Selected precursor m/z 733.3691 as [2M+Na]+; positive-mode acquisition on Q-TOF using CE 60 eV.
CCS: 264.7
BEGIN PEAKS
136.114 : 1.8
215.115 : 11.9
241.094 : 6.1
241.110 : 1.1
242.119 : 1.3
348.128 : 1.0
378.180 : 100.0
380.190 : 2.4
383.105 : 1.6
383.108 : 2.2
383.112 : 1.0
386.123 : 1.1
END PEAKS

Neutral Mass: 355.1896
Formula: C20H25N3O3
Fragments: 378.180 C20H25N3NaO3+, 215.115 C11H16N2NaO+
Name: 2-({[(3-methoxyphenyl)methyl]carbamoyl}amino)-N-(2,4,6-trimethylphenyl)acetamide
Smiles: COc1cccc(CNC(=O)NCC(=O)Nc2c(C)cc(C)cc2C)c1
